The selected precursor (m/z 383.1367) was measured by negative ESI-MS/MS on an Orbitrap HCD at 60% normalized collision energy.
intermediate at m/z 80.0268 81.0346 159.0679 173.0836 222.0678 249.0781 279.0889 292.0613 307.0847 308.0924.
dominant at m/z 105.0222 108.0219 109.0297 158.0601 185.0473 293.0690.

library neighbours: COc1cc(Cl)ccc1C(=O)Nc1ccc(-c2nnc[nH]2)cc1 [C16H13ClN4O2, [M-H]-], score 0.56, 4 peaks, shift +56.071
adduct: [M+HCOO]-
neutral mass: 338.1379
candidate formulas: C18H18N4O3 (+1.8 ppm), C17H23ClN2O3 (-3.6 ppm), C10H22N6O5S (+3.7 ppm), C14H22F3N2O2P (+4.1 ppm); 27 CHNOPSFCl formulas within 5 ppm
formula: C18H18N4O3
groups: amide; methoxy; benzene ring
smiles: CCOc1ccc(C(=O)Nc2cccc(-c3ncn[nH]3)c2)cc1OC
